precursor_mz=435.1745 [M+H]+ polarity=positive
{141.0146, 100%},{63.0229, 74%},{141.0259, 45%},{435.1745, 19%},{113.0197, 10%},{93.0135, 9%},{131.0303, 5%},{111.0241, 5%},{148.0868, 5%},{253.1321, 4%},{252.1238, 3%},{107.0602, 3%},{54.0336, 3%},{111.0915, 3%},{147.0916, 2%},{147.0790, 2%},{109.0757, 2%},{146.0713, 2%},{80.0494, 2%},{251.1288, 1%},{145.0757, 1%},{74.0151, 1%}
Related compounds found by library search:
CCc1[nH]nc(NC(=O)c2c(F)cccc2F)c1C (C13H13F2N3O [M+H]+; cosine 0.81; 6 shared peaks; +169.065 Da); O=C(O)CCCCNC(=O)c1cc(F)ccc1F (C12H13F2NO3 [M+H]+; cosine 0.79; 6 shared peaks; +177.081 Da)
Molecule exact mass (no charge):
434.1667
Formula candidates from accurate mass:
C23H20F2N6O (+1.3 ppm), C13H30N4O10S (-2.4 ppm), C17H22F4N6O3 (-4.0 ppm); 100 CHNOPSFCl formulas within 5 ppm
Empirical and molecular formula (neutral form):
C23H20F2N6O
Degree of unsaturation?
16
Resolved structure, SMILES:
Cc1nn(-c2ccc(Nc3ccc(NC(=O)c4c(F)cccc4F)cc3)nn2)c(C)c1C
Which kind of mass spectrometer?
Orbitrap ID-X, MSn scans merged into one pseudo-MS2
CE:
NCE 20/40/60 merged
